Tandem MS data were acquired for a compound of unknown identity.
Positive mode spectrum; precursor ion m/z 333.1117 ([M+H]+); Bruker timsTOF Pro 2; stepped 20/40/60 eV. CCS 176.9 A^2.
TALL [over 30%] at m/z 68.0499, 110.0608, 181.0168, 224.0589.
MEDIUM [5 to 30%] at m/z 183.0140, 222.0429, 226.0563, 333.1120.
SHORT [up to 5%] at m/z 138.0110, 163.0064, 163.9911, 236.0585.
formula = C16H17ClN4O2
smiles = Cc1noc(C)c1CN(C)Cc1nc2ccc(Cl)cc2c(=O)[nH]1
name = 6-chloro-2-({[(3,5-dimethyl-1,2-oxazol-4-yl)methyl](methyl)amino}methyl)-3,4-dihydroquinazolin-4-one
